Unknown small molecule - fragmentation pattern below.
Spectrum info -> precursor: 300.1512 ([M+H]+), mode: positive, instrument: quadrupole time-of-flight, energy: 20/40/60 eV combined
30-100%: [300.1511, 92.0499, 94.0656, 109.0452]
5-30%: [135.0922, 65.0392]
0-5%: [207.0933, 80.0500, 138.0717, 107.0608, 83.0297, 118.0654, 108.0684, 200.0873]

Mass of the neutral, [M+H]+ basis: 300.1512 - 1.0073 = 299.1439 Da
Formula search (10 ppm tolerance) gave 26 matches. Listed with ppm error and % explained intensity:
C17H18FN3O +1.8 ppm, 100%
C14H19F2N3O2 -2.0 ppm, 99%
C10H15F2N9 +6.9 ppm, 98%
C14H22FN3OS -9.5 ppm, 99%
best_formula=C17H18FN3O ppm_error=+1.8 rdbe=10
Explaining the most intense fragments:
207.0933 C11H12FN2O+, loss of C6H7N
135.0922 C8H11N2+, loss of C9H8FNO
109.0452 C7H6F+, loss of C10H13N3O; fluorobenzyl
94.0656 C6H8N+, loss of C11H11FN2O
92.0499 C6H6N+, loss of C11H13FN2O
Compound: O=C1C(NCc2cccnc2)CCN1Cc1ccc(F)cc1; Formula: C17H18FN3O
Stereochemistry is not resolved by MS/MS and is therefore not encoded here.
